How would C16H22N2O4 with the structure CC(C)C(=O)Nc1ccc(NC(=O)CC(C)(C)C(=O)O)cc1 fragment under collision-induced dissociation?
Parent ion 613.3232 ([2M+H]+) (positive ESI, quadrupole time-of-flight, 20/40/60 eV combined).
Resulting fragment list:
#mz	RelativeIntensity [%]	annotation
107.0607	9	C6H7N2+
177.1032	8	C10H13N2O+
179.1185	35	C10H15N2O+
205.0989	29	C11H13N2O2+
261.1613	40	C15H21N2O2+
289.1543	56	C16H21N2O3+
307.1657	100	C16H23N2O4+
